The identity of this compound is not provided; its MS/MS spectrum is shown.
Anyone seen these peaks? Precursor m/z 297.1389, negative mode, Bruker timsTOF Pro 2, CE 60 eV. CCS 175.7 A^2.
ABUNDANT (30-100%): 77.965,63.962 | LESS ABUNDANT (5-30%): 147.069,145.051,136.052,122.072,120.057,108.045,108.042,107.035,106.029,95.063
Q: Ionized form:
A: [M-H]-
Q: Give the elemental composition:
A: C13H22N4O2S
Q: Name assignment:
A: 1-cyclopentyl-N-({5H,6H,7H,8H-[1,2,4]triazolo[4,3-a]pyridin-3-yl}methyl)methanesulfonamide
Q: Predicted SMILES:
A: O=S(=O)(CC1CCCC1)NCc1nnc2n1CCCC2
